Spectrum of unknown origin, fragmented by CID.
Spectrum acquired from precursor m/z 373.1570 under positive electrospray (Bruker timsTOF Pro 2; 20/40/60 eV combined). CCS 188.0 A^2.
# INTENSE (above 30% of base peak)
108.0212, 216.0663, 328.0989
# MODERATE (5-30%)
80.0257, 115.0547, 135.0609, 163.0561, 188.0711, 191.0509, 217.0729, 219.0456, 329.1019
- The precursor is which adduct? [M+H]+
- Which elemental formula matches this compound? C20H21FN2O4
- Structure, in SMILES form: C(NC(=O)c1ccc(COc2ccc(F)cc2)o1)C(c1ccco1)N(C)C
